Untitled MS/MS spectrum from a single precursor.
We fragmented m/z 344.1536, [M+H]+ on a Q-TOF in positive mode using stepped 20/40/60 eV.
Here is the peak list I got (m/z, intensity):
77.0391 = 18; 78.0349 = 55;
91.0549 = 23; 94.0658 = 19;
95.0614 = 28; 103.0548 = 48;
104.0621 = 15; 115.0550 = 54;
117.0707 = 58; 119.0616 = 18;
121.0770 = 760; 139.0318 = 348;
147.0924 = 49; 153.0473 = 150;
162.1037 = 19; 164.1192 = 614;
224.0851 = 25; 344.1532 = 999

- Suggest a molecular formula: C19H22ClN3O
- What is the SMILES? Cc1ccc(CCC(=O)N2CCN(c3ccccn3)CC2)cc1Cl
- Which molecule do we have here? 3-(3-chloro-4-methylphenyl)-1-[4-(pyridin-2-yl)piperazin-1-yl]propan-1-one
